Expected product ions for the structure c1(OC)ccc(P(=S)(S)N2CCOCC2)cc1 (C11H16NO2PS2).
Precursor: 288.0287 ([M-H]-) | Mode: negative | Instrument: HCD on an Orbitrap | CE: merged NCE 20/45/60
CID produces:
S, over 30%: m/z 123.9985,186.9444 [C6H4OPS2-],288.0277 [C11H15NO2PS2-]
W, up to 5%: m/z 94.9179 [PS2-]
